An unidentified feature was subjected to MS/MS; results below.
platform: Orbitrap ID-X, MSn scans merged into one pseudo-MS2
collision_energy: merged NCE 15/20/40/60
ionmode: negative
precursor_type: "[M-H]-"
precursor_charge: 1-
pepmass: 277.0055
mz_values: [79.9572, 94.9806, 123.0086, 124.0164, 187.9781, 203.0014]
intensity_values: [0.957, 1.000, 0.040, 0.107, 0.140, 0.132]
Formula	C6H14O8S2
Smiles	CS(=O)(=O)OCC(O)C(O)COS(C)(=O)=O
Name	Treosulfan
